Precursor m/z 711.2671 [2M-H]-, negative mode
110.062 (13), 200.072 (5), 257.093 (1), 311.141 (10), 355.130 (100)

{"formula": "C19H20N2O5", "fragments": "355.130 C19H19N2O5-, 311.141 C18H19N2O3-, 200.072 C12H10NO2-, 110.062 C6H8NO-", "smiles": "Cc1oc(CNC(=O)Cc2ccc(N3CCCC3=O)cc2)cc1C(=O)O", "instrument": "Bruker timsTOF Pro 2", "collision_energy": "40 eV", "ccs": "252.3"}
